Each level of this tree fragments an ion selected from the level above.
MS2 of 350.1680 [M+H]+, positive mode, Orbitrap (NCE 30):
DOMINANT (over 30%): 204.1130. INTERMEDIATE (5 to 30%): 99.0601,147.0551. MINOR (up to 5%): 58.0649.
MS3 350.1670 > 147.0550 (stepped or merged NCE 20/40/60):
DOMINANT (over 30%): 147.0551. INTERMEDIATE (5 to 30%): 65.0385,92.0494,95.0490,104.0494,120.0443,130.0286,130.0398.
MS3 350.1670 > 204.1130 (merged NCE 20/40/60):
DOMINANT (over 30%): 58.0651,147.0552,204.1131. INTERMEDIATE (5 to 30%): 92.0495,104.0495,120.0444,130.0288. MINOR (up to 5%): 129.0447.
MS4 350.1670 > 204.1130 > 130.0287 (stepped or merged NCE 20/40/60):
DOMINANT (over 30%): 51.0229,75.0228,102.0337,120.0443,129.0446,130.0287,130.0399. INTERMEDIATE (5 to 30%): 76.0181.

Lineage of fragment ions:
C18H22F2N3O2+ -(C10H15F2NO)-> C8H7N2O+
C18H22F2N3O2+ -(C7H8F2O)-> C11H14N3O+ -(C3H10N2)-> C8H4NO+
Formula: C18H21F2N3O2
Smiles: CCN(Cc1nc2ccccc2c(=O)[nH]1)C(=O)C1CCC(F)(F)CC1
